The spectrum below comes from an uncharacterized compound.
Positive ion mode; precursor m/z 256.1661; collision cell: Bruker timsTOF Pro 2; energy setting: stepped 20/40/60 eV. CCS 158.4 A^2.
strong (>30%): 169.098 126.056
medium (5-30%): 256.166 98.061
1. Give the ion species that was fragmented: [M+H]+
2. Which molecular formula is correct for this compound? C12H21N3O3
3. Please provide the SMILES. C1CC(=O)N(CCN(C)CC(=O)NC(C)C)C1=O
